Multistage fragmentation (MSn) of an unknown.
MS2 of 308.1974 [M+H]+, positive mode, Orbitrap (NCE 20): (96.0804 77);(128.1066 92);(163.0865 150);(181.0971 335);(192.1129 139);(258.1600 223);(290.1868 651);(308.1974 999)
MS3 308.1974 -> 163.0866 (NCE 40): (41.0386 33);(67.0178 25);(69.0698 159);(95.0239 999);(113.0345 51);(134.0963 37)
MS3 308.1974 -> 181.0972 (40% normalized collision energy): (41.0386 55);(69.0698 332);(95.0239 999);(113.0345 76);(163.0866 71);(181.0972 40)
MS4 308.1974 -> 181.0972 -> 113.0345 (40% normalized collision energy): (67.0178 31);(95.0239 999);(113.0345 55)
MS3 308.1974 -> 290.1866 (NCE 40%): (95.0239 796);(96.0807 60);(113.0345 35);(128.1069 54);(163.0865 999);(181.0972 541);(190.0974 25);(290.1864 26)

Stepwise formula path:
C16H26N3O3+ -(C7H15NO2)-> C9H11N2O+
C16H26N3O3+ -(H2O)-> C16H24N3O2+
Q: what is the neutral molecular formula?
C16H25N3O3
SMILES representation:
C1CCCC1n1ccc(C(=O)N2CCC(O)(COC)CC2)n1
Name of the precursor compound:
1-(1-cyclopentyl-1H-pyrazole-3-carbonyl)-4-(methoxymethyl)piperidin-4-ol
